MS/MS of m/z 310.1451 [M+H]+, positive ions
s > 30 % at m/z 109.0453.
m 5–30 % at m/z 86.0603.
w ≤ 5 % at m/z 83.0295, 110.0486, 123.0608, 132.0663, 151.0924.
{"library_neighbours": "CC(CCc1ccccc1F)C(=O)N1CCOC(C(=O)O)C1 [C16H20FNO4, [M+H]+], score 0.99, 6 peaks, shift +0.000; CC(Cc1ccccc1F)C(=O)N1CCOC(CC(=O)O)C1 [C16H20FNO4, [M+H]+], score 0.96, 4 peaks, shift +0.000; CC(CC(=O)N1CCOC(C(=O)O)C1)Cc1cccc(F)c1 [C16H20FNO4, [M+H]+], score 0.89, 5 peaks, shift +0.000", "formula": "C16H20FNO4", "smiles": "CC(CCc1cccc(F)c1)C(=O)N1CCOC(C(=O)O)C1", "instrument": "Bruker timsTOF Pro 2", "collision_energy": "40 eV", "ccs": "163.7"}
